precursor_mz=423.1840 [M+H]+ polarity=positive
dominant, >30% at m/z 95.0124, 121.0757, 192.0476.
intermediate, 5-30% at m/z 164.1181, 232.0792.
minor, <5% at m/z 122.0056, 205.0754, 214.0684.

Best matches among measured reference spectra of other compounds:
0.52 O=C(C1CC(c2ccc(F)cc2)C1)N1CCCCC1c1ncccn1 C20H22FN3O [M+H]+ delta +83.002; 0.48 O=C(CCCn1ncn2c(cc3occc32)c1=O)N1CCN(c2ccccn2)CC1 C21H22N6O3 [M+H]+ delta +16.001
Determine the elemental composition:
C23H26N4O2S
Annotated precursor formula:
C23H27N4O2S+
Functional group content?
amide; tertiary amine; pyridine; piperazine; furan; thiophene
Compound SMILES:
C1CN(c2ccccn2)CCN1Cc1c(NC(=O)c2ccco2)sc2c1CCCC2
Which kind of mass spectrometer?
Orbitrap ID-X
Which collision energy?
NCE 60
